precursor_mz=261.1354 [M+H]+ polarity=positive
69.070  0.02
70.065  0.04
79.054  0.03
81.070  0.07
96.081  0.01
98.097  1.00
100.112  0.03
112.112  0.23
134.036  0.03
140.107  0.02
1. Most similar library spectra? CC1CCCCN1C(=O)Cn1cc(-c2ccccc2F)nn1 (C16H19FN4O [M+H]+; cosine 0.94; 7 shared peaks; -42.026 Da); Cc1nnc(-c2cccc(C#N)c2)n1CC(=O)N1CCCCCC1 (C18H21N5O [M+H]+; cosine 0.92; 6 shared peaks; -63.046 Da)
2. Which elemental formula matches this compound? C13H16N4O2
3. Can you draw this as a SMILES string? N#Cc1cncn(CC(=O)N2CCCCCC2)c1=O
4. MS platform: Bruker timsTOF Pro 2
5. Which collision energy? 40 eV
6. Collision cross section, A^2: 166.1
